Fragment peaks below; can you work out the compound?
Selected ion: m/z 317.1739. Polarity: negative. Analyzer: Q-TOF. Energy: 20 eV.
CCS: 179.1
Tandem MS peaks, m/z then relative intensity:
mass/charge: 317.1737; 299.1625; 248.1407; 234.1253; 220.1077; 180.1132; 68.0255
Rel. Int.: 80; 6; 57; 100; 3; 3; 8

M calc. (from [M-H]-): 317.1739 + 1.0073 = 318.1812 Da
Taking C15H22N6O2 from the 25 candidates at 10 ppm (+2.4 ppm error, RDBE 8).
Main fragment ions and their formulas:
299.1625 C15H19N6O-, loss of water (H2O)
248.1407 C13H18N3O2-, loss of C2H3N3
234.1253 C12H16N3O2-, loss of C3H5N3
180.1132 C9H14N3O-, loss of C6H7N3O
68.0255 C2H2N3-, loss of C13H19N3O2
Here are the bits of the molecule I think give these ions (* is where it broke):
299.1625 *C1(Cn2ccnn2)CCN(C(=O)c2cc(C(C)(C)C)n[nH]2)C1
248.1407 *CC1(O)CCN(C(=O)c2cc(C(C)(C)C)n[nH]2)C1
234.1253 *C1(O)CCN(C(=O)c2cc(C(C)(C)C)n[nH]2)C1
68.0255 *n1ccnn1
The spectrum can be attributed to 1-(3-tert-butyl-1H-pyrazole-5-carbonyl)-3-[(1H-1,2,3-triazol-1-yl)methyl]pyrrolidin-3-ol, C15H22N6O2, CC(C)(C)c1cc(C(=O)N2CCC(O)(Cn3ccnn3)C2)[nH]n1.
